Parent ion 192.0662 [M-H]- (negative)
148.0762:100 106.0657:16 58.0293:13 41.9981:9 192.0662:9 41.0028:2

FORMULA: C10H11NO3
SMILES: CC(=O)Nc1ccc(C)c(C(=O)O)c1
NAME: 5-acetamido-2-methylbenzoic acid
INSTRUMENT: Orbitrap ID-X
COLLISION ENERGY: stepped or merged NCE 20/30/60
